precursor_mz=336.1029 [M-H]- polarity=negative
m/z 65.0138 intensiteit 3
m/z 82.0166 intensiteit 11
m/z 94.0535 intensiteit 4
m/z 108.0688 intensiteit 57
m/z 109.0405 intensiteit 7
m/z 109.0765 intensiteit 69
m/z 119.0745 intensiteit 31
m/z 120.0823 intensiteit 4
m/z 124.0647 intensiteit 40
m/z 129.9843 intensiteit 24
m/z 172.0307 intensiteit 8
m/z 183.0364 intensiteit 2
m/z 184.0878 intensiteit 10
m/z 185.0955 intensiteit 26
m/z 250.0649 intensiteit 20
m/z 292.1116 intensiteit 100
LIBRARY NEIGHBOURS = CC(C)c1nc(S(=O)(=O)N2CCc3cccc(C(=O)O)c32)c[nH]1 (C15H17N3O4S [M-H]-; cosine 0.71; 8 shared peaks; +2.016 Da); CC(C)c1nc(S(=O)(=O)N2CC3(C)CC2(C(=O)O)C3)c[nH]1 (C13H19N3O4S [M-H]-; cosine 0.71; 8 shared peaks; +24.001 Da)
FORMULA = C15H19N3O4S
PRECURSOR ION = C15H18N3O4S-
FRAGMENTS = 292.1116 C14H18N3O2S-; 119.0745 C8H9N-; 109.0765 C6H9N2-
RDBE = 8
GROUPS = carboxylic acid, aniline nitrogen, sulfonamide, benzene ring, imidazole
SMILES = c1c(S(=O)(=O)Nc2cc(C)cc(C)c2C(=O)O)ncn1C(C)C
INSTRUMENT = Bruker timsTOF Pro 2
COLLISION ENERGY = 40 eV
CCS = 174.9
